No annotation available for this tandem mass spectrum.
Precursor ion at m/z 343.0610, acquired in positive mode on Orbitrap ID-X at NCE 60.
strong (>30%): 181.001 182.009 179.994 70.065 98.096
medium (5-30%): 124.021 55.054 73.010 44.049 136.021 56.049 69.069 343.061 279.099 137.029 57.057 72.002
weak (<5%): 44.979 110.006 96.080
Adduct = [M+H]+
Neutral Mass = 342.0530
Formula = C14H18N2O2S3
Name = 1-{[4-(4-METHYL-1,3-THIAZOL-2-YL)THIOPHEN-2-YL]SULFONYL}AZEPANE
Smiles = Cc1csc(-c2csc(S(=O)(=O)N3CCCCCC3)c2)n1
